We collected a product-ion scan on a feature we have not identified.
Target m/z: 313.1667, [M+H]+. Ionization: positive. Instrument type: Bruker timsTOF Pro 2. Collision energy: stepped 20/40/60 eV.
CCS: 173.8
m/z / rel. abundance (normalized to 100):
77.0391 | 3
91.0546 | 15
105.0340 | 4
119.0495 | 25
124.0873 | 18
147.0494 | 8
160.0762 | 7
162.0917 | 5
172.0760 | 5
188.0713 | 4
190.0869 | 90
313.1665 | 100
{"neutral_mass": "312.1586", "formula": "C17H20N4O2", "rdbe": "10", "groups": "lactam, aniline nitrogen, benzene ring, pyrimidine", "smiles": "Cc1cc(NCCN2Cc3ccccc3OCC2=O)nc(C)n1", "name": "4-{2-[(2,6-dimethylpyrimidin-4-yl)amino]ethyl}-2,3,4,5-tetrahydro-1,4-benzoxazepin-3-one"}
